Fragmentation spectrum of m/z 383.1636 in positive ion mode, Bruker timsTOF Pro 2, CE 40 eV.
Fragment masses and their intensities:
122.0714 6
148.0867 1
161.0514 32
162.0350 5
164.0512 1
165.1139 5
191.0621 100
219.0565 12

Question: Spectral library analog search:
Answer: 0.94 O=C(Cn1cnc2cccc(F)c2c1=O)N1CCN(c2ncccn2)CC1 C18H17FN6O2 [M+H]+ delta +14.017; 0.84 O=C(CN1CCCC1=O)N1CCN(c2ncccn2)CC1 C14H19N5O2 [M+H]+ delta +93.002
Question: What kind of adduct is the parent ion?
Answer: [M+H]+
Question: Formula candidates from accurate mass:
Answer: C18H23F5O3 (-1.1 ppm), C19H19FN6O2 (+2.5 ppm), C10H26Cl2F2N8O (-3.0 ppm), C11H18F4N10O (-9.9 ppm); 105 CHNOPSFCl formulas within 10 ppm
Question: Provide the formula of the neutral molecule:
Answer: C19H19FN6O2
Question: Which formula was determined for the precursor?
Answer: C19H20FN6O2+
Question: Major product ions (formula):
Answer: 219.0565 C11H8FN2O2+; 191.0621 C10H8FN2O+; 165.1139 C8H13N4+; 162.0350 C9H5FNO+; 161.0514 C9H6FN2+; 122.0714 C6H8N3+
Question: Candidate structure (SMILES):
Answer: Cc1cc2c(=O)n(CC(=O)N3CCN(c4ncccn4)CC3)cnc2cc1F
